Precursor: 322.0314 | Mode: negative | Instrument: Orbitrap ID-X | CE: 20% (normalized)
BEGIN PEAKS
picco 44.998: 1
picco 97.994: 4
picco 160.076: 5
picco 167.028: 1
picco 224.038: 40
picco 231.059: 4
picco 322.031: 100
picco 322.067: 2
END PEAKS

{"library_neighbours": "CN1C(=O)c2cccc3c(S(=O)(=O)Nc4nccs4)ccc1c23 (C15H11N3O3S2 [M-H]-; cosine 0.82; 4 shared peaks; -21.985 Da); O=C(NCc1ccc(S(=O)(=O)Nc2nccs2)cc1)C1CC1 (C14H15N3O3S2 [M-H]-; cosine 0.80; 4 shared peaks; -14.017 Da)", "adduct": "[M-H]-", "neutral_mass": "323.0398", "formula": "C13H13N3O3S2", "fragments": "224.038 C10H10NO3S-, 160.076 C10H10NO-, 97.994 C3H2N2S-", "smiles": "O=C(Nc1ccc(S(=O)(=O)Nc2nccs2)cc1)C1CC1"}
